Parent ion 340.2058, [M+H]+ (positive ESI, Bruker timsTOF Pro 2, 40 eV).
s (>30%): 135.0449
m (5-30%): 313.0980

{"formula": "C17H29N3O2S", "smiles": "CSC1CCCC(NC(=O)N2CCC(N3CCCC3=O)CC2)C1", "name": "N-[3-(methylsulfanyl)cyclohexyl]-4-(2-oxopyrrolidin-1-yl)piperidine-1-carboxamide"}
